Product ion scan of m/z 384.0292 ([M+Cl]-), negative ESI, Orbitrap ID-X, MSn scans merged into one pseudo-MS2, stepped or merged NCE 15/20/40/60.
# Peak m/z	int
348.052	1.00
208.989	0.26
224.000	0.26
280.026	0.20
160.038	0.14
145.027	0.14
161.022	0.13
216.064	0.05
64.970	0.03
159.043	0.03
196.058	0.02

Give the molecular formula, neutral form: C14H14F3NO4S. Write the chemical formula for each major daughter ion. 348.052 C14H13F3NO4S-, 224.000 C7H5F3NO2S-, 208.989 C7H4F3O2S-. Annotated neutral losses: ClH (hydrogen chloride) to 348.052. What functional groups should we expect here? alcohol, sulfonamide, benzene ring, furan, trifluoromethyl. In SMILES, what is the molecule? CC(O)(CNS(=O)(=O)c1ccc(C(F)(F)F)cc1)c1ccco1.
